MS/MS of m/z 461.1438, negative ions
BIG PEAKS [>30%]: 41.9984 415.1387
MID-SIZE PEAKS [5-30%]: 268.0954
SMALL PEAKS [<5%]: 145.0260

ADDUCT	[M+HCOO]-
NEUTRAL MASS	416.1460
FORMULA	C21H19F3N4O2
FRAGMENTS	415.1387 C21H18F3N4O2-, 268.0954 C14H13F3NO-, 41.9984 CNO-
DIAGNOSTIC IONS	41.9984 = cyanate
RDBE	13
SMILES	O=C(NC1(c2nc(-c3ccncc3)no2)CCCCC1)c1ccc(C(F)(F)F)cc1
NAME	N-{1-[3-(pyridin-4-yl)-1,2,4-oxadiazol-5-yl]cyclohexyl}-4-(trifluoromethyl)benzamide
INSTRUMENT	Orbitrap ID-X, MSn scans merged into one pseudo-MS2
COLLISION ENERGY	stepped or merged NCE 15/20/40/60
